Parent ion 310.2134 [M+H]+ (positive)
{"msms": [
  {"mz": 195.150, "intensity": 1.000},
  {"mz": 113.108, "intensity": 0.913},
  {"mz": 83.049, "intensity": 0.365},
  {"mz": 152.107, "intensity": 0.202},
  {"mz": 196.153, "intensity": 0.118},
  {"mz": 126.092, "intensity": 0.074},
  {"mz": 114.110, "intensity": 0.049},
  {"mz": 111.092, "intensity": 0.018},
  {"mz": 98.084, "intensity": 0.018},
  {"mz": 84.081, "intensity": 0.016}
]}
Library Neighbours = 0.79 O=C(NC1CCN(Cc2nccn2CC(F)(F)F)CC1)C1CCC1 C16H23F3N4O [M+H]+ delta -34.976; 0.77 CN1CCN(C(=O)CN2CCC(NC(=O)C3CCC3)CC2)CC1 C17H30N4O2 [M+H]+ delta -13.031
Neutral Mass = 309.2052
Formula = C16H27N3O3
Precursor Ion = C16H28N3O3+
Smiles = CC1CC1C(=O)N1CCN(C(C)C(=O)N2CCOCC2)CC1
Instrument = Bruker timsTOF Pro 2
Collision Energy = 40 eV
Ccs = 180.9
